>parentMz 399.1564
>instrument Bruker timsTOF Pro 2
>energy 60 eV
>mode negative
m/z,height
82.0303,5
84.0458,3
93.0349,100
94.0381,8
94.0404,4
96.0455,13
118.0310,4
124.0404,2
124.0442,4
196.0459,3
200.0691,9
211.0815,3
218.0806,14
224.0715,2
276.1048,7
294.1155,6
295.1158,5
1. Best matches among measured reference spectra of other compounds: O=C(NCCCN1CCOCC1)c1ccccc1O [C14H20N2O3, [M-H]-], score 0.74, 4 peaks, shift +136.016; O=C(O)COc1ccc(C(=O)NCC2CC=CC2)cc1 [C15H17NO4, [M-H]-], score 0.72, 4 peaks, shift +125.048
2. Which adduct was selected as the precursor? [M+HCOO]-
3. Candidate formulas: C20H22N2O4 (+0.7 ppm), C14H23N6O3P (+3.6 ppm), C18H27O5P (-4.0 ppm), C10H21ClF2N10 (-7.1 ppm); 66 CHNOPSFCl formulas within 10 ppm
4. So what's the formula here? C20H22N2O4
5. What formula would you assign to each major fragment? 218.0806 C12H12NO3-, 96.0455 C5H6NO-, 93.0349 C6H5O-
6. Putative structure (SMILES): NC(=O)CC1(O)CCCN(C(=O)c2cccc(Oc3ccccc3)c2)C1
